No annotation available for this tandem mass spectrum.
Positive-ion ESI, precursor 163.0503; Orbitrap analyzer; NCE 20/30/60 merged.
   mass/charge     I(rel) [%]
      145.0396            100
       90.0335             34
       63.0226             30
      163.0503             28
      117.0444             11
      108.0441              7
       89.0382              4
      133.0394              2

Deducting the [M+H]+ adduct from the precursor gives 163.0503 - 1.0073 = 162.0430 Da.
The 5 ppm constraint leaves C8H6N2O2 alone (+0.6 ppm, RDBE 7).
How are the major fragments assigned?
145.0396 C8H5N2O+, loss of water (H2O)
117.0444 C7H5N2+, loss of formic acid (or H2O + CO) (CH2O2)
In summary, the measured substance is O=C(O)c1ccc2cccnn12, of composition C8H6N2O2.
